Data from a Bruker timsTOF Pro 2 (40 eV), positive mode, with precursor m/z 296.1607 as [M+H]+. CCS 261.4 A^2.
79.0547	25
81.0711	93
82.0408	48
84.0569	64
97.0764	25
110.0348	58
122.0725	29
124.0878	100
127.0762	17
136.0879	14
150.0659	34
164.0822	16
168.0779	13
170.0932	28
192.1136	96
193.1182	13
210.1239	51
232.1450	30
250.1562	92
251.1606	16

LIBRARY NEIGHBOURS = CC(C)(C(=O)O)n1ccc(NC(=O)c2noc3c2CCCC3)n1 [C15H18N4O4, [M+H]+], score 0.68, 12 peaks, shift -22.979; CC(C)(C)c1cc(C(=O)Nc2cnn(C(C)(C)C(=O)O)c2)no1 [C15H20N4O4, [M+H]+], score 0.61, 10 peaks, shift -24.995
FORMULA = C14H21N3O4
FRAGMENTS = 192.1136 C10H14N3O+, 124.0878 C6H10N3+, 81.0711 C6H9+
NAME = 2-methyl-2-[4-(2-methyloxane-4-amido)-1H-pyrazol-1-yl]propanoic acid
SMILES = CC1CC(C(=O)Nc2cnn(C(C)(C)C(=O)O)c2)CCO1
